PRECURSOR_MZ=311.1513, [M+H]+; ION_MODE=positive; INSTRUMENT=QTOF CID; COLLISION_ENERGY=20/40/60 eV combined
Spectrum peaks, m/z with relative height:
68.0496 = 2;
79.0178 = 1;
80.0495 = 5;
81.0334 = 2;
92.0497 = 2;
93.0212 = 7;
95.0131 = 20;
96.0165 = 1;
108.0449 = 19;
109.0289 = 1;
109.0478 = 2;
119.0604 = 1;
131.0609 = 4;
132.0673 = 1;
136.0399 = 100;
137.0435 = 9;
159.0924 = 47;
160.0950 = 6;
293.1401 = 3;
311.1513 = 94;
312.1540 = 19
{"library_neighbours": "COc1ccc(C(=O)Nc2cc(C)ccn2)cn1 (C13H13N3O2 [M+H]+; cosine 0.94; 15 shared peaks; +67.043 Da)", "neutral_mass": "310.1430", "candidate_formulas": "C9H20ClFN8O (+2.5 ppm), C17H18N4O2 (+3.4 ppm), C9H22N6O4S (+5.5 ppm), C12H19ClN8 (+6.1 ppm), C14H19F5N2 (-9.1 ppm); 32 CHNOPSFCl formulas within 10 ppm", "formula": "C17H18N4O2", "fragments": "159.0924 C10H11N2+; 136.0399 C7H6NO2+; 108.0449 C6H6NO+", "smiles": "COc1ccc(C(=O)NCCCc2nc3ccccc3[nH]2)cn1"}
